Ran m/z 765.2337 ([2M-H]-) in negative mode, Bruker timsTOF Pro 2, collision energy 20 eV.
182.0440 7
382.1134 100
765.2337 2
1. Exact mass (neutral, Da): 383.1205
2. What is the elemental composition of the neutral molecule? C16H16F3N5O3
3. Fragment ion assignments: 382.1134 C16H15F3N5O3-
